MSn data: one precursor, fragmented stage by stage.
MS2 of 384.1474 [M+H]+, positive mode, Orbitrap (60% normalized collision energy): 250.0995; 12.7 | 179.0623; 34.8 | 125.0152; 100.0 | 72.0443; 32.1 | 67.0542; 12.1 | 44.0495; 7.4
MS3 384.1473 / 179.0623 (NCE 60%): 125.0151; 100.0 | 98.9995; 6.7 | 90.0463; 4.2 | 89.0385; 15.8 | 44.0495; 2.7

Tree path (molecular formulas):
C21H23ClN3O2+, minus C10H11N3O2 gives C11H12Cl+
- Provide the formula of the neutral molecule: C21H22ClN3O2
- SMILES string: O=C(NCCn1cc(-c2ccco2)cn1)C1(c2ccc(Cl)cc2)CCCC1
